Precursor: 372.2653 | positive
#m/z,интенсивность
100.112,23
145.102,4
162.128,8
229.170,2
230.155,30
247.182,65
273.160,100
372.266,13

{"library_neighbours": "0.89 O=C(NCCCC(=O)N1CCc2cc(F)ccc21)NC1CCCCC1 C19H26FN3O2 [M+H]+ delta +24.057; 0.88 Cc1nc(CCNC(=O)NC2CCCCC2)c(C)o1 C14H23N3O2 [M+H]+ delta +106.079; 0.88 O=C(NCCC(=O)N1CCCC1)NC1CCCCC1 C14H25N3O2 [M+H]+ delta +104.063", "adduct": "[M+H]+", "formula": "C22H33N3O2", "fragments": "273.160 C16H21N2O2+, 247.182 C15H23N2O+, 230.155 C15H20NO+", "groups": "amide, urea, benzene ring", "name": "4-[(cyclohexylcarbamoyl)amino]-N-[(1-phenylcyclobutyl)methyl]butanamide", "smiles": "C1CCCCC1NC(=O)NCCCC(=O)NCC1(c2ccccc2)CCC1", "instrument": "Bruker timsTOF Pro 2", "collision_energy": "20 eV", "ccs": "203.1"}
